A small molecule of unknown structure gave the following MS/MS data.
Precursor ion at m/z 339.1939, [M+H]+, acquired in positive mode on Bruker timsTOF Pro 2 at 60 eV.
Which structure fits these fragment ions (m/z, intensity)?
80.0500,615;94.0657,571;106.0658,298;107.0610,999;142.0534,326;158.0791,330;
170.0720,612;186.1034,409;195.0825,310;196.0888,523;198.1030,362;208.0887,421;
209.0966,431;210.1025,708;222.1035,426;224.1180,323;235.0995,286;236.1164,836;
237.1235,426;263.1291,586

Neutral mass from [M+H]+: 339.1939 - 1.0073 = 338.1866 Da.
Q: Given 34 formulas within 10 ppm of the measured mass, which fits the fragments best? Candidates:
C15H23FN6O2 -0.1 ppm, 71%
C18H22N6O +3.3 ppm, 92%
C10H26N8O3S +5.2 ppm, 72%
C17H26N2O5 +7.2 ppm, 59%
Assigned: C18H22N6O; ppm error +3.3; rings + double bonds 11.
MS2 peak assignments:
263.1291 C16H15N4+, loss of C2H8N2O
222.1035 C14H12N3+, loss of C4H11N3O
210.1025 C13H12N3+, loss of C5H11N3O
208.0887 C13H10N3+, loss of C5H13N3O
196.0888 C12H10N3+, loss of C6H13N3O
186.1034 C11H12N3+, loss of C7H11N3O
170.0720 C10H8N3+, loss of C8H15N3O
107.0610 C6H7N2+, loss of C12H16N4O
80.0500 C5H6N+, loss of C13H17N5O
Best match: COC1CN(c2nc3c(cc2C#N)CCCC3)CC1c1cn(C)nn1 [C18H22N6O]
